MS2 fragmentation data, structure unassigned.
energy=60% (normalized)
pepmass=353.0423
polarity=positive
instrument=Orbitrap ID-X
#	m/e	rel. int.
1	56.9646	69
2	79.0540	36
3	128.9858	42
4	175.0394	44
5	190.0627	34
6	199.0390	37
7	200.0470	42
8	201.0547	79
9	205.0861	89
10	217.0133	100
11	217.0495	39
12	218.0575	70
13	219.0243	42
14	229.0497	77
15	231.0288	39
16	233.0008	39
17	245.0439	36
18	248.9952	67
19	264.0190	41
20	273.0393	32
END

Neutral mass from [M+H]+: 353.0423 - 1.0073 = 352.0350 Da.
My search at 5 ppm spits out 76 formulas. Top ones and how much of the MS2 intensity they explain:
C16H13ClO7 +0.1 ppm, 82%
C15H13O8P +0.6 ppm, 78%
C13H15F2O5PS +1.2 ppm, 66%
Formula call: C16H13ClO7 | +0.1 ppm | RDBE 10
Reading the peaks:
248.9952 C12H6ClO4+, loss of C4H8O3
229.0497 C13H9O4+, loss of C3H5ClO3
218.0575 C12H10O4+, loss of C4H4ClO3
217.0133 C11H5O5+, loss of C5H9ClO2
201.0547 C12H9O3+, loss of C4H5ClO4
200.0470 C12H8O3+, loss of C4H6ClO4
175.0394 C10H7O3+, loss of C6H7ClO4
Which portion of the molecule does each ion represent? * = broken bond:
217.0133 *C(=O)c1oc(=O)c2c(O)cc(OC)cc2c1*
Our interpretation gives (1R)-2-chloro-1,7-dihydroxy-3,9-dimethoxy-1-methylbenzo[c]chromene-4,6-dione (C16H13ClO7): COC1=C(Cl)C(C)(O)c2c(oc(=O)c3c(O)cc(OC)cc23)C1=O
Assign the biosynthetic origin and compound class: Shikimates and Phenylpropanoids > Coumarins
Source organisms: Rhizopycnis vagum
